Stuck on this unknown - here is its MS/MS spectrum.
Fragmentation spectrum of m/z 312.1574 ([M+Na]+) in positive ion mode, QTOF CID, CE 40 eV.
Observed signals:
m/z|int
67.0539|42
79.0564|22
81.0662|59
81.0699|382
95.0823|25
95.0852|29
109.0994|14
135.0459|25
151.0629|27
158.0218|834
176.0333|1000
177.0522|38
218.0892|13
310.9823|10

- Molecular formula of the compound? C17H23NO3
- Elucidated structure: C(=O)(OC1CC2CC(C1C)C2(C)C)c1ccc(C)[nH]c1=O
